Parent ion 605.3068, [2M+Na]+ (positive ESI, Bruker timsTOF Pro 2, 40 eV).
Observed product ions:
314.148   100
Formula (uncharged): C15H21N3O3. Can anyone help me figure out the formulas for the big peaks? 314.148 C15H21N3NaO3+.
